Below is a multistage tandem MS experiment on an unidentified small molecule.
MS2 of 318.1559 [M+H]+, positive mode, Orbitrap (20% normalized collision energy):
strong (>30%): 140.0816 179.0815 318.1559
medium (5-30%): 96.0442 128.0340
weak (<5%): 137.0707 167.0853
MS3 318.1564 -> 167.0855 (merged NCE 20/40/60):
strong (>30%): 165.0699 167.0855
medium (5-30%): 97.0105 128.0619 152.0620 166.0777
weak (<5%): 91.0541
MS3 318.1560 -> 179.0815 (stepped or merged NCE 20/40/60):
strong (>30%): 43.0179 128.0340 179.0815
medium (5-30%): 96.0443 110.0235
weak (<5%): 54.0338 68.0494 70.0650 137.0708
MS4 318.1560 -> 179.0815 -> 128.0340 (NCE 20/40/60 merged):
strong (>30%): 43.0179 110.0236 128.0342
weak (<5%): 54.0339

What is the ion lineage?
C15H20N5O3+ -(C6H9N3O)-> C9H11N2O2+
FORMULA	C15H19N5O3
SMILES	Cc1cc(C(=O)N2CCC(Oc3cncc(N(C)C)n3)C2)no1
